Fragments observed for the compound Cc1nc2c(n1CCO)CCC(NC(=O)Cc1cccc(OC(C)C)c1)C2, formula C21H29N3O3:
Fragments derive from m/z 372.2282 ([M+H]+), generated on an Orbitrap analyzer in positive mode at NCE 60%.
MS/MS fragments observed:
strong (>30%): 179.1189 [C10H15N2O+] 138.0919 [C8H12NO+]
medium (5-30%): 178.1107 [C10H14N2O+] 135.0918 [C8H11N2+] 120.0812 [C8H10N+] 94.0653 [C6H8N+]
